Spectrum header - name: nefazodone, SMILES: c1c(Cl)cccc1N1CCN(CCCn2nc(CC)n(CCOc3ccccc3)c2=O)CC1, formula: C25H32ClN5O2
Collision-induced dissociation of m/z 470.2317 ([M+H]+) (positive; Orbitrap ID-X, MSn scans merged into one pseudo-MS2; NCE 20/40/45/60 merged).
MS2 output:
42.0338	4	C2H4N+
56.0494	29	C3H6N+
69.0082	14
69.0446	4
83.0602	45	C4H7N2+
91.0541	4	C7H7+
95.0490	8	C6H7O+
97.0395	40	C4H5N2O+
114.0660	8	C4H8N3O+
121.0646	5	C8H9O+
126.0660	14	C5H8N3O+
135.0803	4
140.0817	31	C6H10N3O+
153.0895	6
154.0973	48	C7H12N3O+
180.1130	40	C9H14N3O+
181.1208	4
246.1233	53	C13H16N3O2+
274.1545	100	C15H20N3O2+
470.2311	33	C25H33ClN5O2+
